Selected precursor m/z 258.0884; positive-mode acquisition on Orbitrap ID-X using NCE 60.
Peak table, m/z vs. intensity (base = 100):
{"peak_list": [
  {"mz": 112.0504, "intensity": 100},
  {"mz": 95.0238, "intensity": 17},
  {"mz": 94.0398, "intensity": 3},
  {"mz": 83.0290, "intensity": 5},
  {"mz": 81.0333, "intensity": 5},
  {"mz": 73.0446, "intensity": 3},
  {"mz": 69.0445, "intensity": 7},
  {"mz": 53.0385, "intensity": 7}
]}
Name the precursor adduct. [M+H]+. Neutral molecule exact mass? 257.0812. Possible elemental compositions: C10H12FN3O4 (-0.2 ppm), C6H17ClN5O2P (+1.1 ppm), C13H11N3O3 (+4.2 ppm); 9 CHNOPSFCl formulas within 5 ppm. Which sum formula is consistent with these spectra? C10H12FN3O4. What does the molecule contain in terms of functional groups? alcohol, pyrimidine. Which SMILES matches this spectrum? Nc1ccn(C2C(F)=C(CO)C(O)C2O)c(=O)n1.
